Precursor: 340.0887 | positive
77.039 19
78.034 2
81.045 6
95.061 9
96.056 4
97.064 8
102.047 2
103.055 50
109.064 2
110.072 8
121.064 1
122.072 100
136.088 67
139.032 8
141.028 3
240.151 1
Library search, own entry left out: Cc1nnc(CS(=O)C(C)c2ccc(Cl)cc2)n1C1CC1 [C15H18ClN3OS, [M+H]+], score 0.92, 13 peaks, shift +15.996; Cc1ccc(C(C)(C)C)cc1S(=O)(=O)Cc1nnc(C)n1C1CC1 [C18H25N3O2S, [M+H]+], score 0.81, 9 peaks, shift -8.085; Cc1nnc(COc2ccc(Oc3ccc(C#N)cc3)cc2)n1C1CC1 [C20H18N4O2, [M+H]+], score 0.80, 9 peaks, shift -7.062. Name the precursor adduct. [M+H]+. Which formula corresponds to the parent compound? C15H18ClN3O2S. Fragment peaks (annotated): 136.088 C7H10N3+; 122.072 C6H8N3+; 103.055 C8H7+. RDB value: 8. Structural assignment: Cc1nnc(CS(=O)(=O)C(C)c2ccccc2Cl)n1C1CC1. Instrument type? Bruker timsTOF Pro 2. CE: 60 eV. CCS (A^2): 170.1.
